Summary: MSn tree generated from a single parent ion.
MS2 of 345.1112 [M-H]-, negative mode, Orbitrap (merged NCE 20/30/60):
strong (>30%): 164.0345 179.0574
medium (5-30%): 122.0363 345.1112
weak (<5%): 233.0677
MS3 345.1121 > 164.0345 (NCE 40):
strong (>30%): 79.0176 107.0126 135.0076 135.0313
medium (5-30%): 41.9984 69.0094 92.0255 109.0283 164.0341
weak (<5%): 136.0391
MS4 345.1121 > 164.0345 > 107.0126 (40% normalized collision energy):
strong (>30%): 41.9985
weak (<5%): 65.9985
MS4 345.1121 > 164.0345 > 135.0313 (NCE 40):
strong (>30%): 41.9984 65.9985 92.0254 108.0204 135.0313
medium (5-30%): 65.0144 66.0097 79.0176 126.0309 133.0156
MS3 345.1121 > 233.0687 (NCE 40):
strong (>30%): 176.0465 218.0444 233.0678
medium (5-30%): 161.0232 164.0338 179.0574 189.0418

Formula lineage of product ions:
C15H14FN6O3- -(C5H5FN2)-> C10H9N4O3-
Question: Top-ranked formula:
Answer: C15H15FN6O3
Question: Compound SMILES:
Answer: Cn1c(=O)c2c(ncn2CCC(=O)Nc2ccncc2F)n(C)c1=O
